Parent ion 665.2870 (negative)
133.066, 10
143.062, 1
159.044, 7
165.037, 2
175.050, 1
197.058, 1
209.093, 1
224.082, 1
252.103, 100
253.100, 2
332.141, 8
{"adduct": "[2M-H]-", "formula": "C20H19N3O2", "fragments": "332.141 C20H18N3O2-, 133.066 C9H9O-", "smiles": "O=C(NCc1nccn1-c1ccccc1)C1CC1c1cccc(O)c1", "instrument": "Bruker timsTOF Pro 2", "collision_energy": "60 eV", "ccs": "240.9"}
